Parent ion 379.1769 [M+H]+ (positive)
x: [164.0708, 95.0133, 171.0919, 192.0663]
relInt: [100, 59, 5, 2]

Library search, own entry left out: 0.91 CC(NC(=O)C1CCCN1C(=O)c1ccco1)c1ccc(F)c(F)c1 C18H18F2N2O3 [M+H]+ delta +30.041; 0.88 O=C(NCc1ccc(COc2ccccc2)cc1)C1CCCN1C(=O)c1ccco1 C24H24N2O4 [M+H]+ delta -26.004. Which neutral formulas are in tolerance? C21H22N4O3 (+1.1 ppm), C16H25F3N4OS (-1.3 ppm), C18H26ClF3N2O (+2.8 ppm), C15H23N8O2P (+3.9 ppm), C16H22F4N4O2 (+4.6 ppm); 87 CHNOPSFCl formulas within 10 ppm. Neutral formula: C21H22N4O3. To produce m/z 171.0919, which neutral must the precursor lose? C10H12N2O3. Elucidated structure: O=C(NCc1ccc(Cn2cccn2)cc1)C1CCCN1C(=O)c1ccco1. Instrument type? Bruker timsTOF Pro 2. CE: 40 eV. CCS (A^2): 179.8.
